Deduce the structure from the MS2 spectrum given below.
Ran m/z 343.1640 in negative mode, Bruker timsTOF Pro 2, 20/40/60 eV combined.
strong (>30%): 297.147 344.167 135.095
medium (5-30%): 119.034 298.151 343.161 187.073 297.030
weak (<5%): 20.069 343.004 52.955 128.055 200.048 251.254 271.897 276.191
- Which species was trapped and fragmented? [M-H]-
- Anyone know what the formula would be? C17H23F3N2O2
- Predicted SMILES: CC(C)NC(=O)CCNC(=O)C(C)(C)c1cccc(C(F)(F)F)c1
- Which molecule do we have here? 2-methyl-N-{2-[(propan-2-yl)carbamoyl]ethyl}-2-[3-(trifluoromethyl)phenyl]propanamide
